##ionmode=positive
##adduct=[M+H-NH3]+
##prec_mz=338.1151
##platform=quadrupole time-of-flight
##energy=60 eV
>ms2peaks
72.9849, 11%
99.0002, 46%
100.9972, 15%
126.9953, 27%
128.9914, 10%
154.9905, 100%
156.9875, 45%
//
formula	C17H23ClN2O4
groups	amide; methoxy; benzene ring; pyrrolidine; aryl chloride
name	1-[2-chloro-4-(propan-2-yloxy)benzoyl]-2-(methoxymethyl)pyrrolidine-2-carboxamide
smiles	COCC1(C(N)=O)CCCN1C(=O)c1ccc(OC(C)C)cc1Cl
